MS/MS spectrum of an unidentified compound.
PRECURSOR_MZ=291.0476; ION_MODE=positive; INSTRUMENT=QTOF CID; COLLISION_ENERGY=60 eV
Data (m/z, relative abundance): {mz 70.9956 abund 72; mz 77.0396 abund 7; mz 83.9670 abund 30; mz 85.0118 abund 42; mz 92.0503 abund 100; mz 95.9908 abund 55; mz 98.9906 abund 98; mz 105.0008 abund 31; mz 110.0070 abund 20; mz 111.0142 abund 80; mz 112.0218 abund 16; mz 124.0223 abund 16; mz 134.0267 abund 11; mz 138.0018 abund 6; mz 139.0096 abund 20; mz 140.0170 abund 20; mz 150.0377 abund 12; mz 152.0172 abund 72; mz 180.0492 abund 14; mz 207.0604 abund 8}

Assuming [M+H]+, what neutral mass results? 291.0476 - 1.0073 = 290.0403 Da.
There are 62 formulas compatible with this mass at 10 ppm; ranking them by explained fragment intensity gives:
C9H12FN4O2PS +0.2 ppm, 100%
C8H8F2N6O2S +2.0 ppm, 100%
C10H14N2O4S2 +2.8 ppm, 100%
C8H11FN6OS2 -5.7 ppm, 100%
Rather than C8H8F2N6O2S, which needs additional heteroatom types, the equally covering C10H14N2O4S2 is selected (+2.8 ppm, RDBE 5).
The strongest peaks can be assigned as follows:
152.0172 C7H6NOS+, loss of C3H9NO3S
140.0170 C6H6NOS+, loss of C4H9NO3S
139.0096 C6H5NOS+, loss of C4H10NO3S
124.0223 C6H6NS+, loss of C4H9NO4S
111.0142 C5H5NS+, loss of C5H10NO4S
110.0070 C5H4NS+, loss of C5H11NO4S
105.0008 C3H5O2S+, loss of C7H10N2O2S
95.9908 C4H2NS+, loss of C6H13NO4S
70.9956 C3H3S+, loss of C7H12N2O4S
Fragment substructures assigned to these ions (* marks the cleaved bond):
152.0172 *CCc1nc(C(*)=O)c(C)s1
140.0170 *Cc1nc(C(*)=O)c(C)s1
139.0096 *Cc1nc(C(*)=O)c(C)s1
124.0223 *CCc1nc(*)c(C)s1
Result: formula C10H14N2O4S2, SMILES s1c(CCNS(=O)(=O)C2CC2)nc(C(=O)O)c1C
